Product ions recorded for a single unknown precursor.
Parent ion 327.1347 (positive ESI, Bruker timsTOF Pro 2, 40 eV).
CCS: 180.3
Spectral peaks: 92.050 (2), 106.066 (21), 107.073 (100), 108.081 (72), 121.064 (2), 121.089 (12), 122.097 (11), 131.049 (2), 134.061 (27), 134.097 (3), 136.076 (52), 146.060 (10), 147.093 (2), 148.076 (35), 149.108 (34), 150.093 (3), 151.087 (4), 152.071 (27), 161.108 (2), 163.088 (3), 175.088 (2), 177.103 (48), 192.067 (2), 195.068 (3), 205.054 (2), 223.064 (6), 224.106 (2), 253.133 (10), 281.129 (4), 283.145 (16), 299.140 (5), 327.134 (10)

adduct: [M+H]+
formula: C18H18N2O4
smiles: Cc1cc(C(=O)N2CCOc3ccccc3C2C(=O)O)cc(C)n1
